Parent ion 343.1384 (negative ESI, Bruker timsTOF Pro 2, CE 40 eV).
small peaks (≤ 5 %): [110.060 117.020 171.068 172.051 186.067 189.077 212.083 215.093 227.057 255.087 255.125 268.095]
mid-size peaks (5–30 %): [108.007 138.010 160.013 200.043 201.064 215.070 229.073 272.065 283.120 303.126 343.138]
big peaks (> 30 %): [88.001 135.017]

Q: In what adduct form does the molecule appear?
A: [M-H]-
Q: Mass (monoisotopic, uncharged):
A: 344.1460
Q: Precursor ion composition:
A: C15H18F3N4O2-
Q: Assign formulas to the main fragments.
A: 283.120 C15H15N4O2-; 200.043 C8H5F3N3-; 160.013 C5HF3N3-; 138.010 C5HFN3O-; 135.017 C4H2F3N2-
Q: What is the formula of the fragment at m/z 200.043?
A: C8H5F3N3-
Q: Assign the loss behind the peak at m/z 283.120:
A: F3H3
Q: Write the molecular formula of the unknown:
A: C15H19F3N4O2
Q: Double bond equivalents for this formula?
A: 7
Q: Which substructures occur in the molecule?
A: amide; piperidine; pyrazole; trifluoromethyl
Q: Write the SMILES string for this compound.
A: O=C(NCC1CC1)C1CCCN(C(=O)c2[nH]ncc2C(F)(F)F)C1
